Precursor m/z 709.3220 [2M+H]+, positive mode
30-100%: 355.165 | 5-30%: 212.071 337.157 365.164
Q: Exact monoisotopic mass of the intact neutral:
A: 354.1580
Q: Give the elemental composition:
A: C20H22N2O4
Q: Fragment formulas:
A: 355.165 C20H23N2O4+, 212.071 C13H10NO2+
Q: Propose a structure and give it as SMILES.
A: O=C(NC1(C(=O)O)CCCCC1)c1cccc(OCc2cccnc2)c1
Q: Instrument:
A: Bruker timsTOF Pro 2
Q: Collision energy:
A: 40 eV
Q: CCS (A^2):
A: 255.5
